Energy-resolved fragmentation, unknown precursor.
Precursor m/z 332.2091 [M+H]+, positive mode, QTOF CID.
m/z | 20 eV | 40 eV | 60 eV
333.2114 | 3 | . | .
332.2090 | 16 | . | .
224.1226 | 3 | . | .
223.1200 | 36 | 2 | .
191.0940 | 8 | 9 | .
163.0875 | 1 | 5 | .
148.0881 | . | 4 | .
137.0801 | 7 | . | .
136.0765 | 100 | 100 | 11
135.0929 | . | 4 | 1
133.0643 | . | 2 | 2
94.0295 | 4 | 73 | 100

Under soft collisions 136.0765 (C8H10NO+) leads; under hard collisions 94.0295 (C5H4NO+) leads.
What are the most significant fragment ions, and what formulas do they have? 223.1200 C10H15N4O2+, 136.0765 C8H10NO+, 94.0295 C5H4NO+. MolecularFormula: C17H25N5O2. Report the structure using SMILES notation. COCc1n[nH]c(C2CCCCN2C(=O)c2cccn2C(C)C)n1.
